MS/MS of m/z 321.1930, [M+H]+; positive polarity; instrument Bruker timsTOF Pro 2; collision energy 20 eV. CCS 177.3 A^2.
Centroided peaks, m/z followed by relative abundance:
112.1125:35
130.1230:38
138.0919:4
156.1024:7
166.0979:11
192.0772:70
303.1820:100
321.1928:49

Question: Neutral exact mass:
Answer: 320.1848
Question: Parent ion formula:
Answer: C16H25N4O3+
Question: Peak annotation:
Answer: 303.1820 C16H23N4O2+, 192.0772 C9H10N3O2+, 130.1230 C7H16NO+
Question: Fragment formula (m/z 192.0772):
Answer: C9H10N3O2+
Question: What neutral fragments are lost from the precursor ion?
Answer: H2O (water) to 303.1820
Question: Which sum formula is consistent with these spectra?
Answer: C16H24N4O3
Question: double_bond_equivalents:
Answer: 7
Question: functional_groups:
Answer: alcohol; urea; pyrrolidine; pyrimidine
Question: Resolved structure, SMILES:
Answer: CC(C)(O)C1CCCN1C(=O)NCc1ncc2c(n1)CCOC2
